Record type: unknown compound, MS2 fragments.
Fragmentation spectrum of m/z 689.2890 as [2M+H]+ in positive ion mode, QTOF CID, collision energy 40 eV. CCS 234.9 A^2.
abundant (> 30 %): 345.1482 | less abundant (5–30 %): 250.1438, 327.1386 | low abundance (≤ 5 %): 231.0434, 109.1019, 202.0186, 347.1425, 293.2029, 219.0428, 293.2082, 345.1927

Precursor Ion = C30H49N4O10S2+
Formula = C15H24N2O5S
Smiles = CS(=O)(=O)NCc1ccc(C(=O)NCC2CCCC(CO)C2)o1
